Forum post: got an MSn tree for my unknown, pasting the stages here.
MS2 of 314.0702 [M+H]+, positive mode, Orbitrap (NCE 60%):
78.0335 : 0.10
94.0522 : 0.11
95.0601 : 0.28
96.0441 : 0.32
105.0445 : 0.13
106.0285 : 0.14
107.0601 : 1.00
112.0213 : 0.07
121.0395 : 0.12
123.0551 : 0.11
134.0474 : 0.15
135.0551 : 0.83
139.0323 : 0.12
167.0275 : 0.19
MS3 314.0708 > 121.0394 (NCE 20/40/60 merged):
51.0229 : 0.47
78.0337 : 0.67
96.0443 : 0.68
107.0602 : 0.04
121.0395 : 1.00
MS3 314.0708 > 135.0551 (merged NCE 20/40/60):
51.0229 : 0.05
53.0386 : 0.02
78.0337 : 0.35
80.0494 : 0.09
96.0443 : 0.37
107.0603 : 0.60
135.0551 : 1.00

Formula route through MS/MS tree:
C14H12N5O2S+ -(C8H7N3OS)-> C6H5N2O+
C14H12N5O2S+ -(C7H5N3OS)-> C7H7N2O+
FORMULA: C14H11N5O2S
SMILES: n1nc(-c2cccnc2)oc1SCC(=O)Nc1ccccn1
